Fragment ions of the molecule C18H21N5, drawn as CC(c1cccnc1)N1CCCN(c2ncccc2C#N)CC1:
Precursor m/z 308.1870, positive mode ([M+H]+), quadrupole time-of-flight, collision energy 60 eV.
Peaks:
MAJOR:
78.0346	106.0655	132.0560
MODERATE:
77.0391	79.0547	80.0499	93.0579	103.0295	105.0457	146.0716
MINOR:
108.0812	119.0606	120.0559	160.0878	172.0877
Ion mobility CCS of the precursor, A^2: 170.4
